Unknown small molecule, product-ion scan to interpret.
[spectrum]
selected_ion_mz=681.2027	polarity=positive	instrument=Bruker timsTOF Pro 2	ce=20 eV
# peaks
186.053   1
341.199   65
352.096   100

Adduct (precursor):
[2M+Na]+
Proposed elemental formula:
C18H16FNO4
Deduced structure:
O=C(O)CC(NC(=O)c1ccc2c(c1)CCO2)c1ccc(F)cc1
